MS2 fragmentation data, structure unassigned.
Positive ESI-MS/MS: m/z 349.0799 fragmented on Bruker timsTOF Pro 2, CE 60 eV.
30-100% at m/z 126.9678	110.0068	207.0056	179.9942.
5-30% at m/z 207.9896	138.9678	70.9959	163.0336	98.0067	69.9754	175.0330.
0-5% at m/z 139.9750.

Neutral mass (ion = [M+H]+): 349.0799 - 1.0073 = 348.0726 Da.
Neutral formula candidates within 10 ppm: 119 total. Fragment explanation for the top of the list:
C12H17FN4O3S2 0.0 ppm, 100%
C13H21N2O3PS2 -1.4 ppm, 100%
C10H19F2N2O5PS +1.7 ppm, 90%
C15H16N4O2S2 +3.3 ppm, 100%
Coverage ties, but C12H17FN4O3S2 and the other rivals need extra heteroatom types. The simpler C15H16N4O2S2 is right (+3.3 ppm; RDBE 10).
Assign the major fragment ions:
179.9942 C8H6NS2+, loss of C7H11N3O2
98.0067 C4H4NS+, loss of C11H13N3O2S
Which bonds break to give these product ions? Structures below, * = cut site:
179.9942 *c1sc(-c2ccsc2)nc1C
98.0067 *c1nc(C)c(*)s1
What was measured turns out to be CC(=O)NC(C)(C)c1noc(-c2sc(-c3ccsc3)nc2C)n1, i.e. C15H16N4O2S2.
